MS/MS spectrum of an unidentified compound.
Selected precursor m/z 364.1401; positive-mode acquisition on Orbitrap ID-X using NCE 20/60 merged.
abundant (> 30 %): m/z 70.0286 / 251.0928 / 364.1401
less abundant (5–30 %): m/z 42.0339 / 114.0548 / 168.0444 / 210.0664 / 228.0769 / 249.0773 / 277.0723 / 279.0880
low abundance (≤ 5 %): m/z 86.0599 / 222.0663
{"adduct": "[M+H]+", "precursor_ion": "C19H18N5O3+", "fragments": "277.0723 C15H9N4O2+; 251.0928 C14H11N4O+; 70.0286 C3H4NO+", "formula": "C19H17N5O3", "groups": "amide; aniline nitrogen; benzene ring; pyridine; morpholine; imidazole", "smiles": "Nc1nc2cc(-c3ccc4ncc(C(=O)N5CCOCC5)n4c3)ccc2o1", "name": "Serabelisib"}
